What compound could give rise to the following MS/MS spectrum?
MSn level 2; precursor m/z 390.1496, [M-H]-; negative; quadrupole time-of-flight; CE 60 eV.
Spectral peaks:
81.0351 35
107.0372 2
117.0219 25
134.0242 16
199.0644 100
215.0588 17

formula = C19H25N3O4S
smiles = CN(C1CCN(C)CC1)S(=O)(=O)c1ccc(NC(=O)c2ccc(C)o2)cc1
